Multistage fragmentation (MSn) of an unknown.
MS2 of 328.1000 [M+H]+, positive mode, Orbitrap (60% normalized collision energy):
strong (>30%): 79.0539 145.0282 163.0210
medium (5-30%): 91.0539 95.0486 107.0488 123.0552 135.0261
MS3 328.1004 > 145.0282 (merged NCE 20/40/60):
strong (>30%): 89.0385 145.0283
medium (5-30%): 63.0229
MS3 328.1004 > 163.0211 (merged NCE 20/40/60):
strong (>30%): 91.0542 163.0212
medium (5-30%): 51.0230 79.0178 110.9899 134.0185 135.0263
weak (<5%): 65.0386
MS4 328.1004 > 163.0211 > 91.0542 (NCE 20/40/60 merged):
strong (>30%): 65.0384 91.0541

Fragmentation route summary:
C18H18NO3S+ -(C9H13NOS)-> C9H5O2+
C18H18NO3S+ -(C9H11NO2)-> C9H7OS+ -(C2OS)-> C7H7+
Formula:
C18H17NO3S
SMILES:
c1sccc1-c1ccc(CNC(=O)C(C)Oc2ccccc2)o1
